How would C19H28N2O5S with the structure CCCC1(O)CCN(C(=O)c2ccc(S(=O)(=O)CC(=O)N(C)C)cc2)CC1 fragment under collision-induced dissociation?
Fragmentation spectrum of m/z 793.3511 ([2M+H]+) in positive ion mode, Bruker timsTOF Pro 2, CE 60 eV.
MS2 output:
109.1017 11.4, 254.0485 63.1, 271.0748 11.6, 379.1688 100.0, 397.1792 3.7
